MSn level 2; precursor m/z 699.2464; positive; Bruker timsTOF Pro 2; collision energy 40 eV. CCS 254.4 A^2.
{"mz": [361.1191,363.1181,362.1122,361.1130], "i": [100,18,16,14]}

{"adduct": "[2M+Na]+", "formula": "C16H22N2O4S", "precursor_ion": "C32H44N4NaO8S2+"}
